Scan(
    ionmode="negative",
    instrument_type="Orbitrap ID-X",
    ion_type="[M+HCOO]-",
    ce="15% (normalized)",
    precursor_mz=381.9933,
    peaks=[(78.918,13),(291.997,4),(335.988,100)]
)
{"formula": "C14H12BrNO4", "smiles": "O=C(CCc1ccco1)Nc1cc(Br)cc(C(=O)O)c1"}
